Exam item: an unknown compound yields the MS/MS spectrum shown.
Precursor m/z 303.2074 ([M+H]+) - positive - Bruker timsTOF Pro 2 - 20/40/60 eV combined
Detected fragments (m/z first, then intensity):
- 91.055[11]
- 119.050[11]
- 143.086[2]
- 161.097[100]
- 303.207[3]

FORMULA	C18H26N2O2
SMILES	CC(=O)NC1CCCN(Cc2ccc3c(c2)CC(C)(C)O3)C1
NAME	N-{1-[(2,2-dimethyl-2,3-dihydro-1-benzofuran-5-yl)methyl]piperidin-3-yl}acetamide
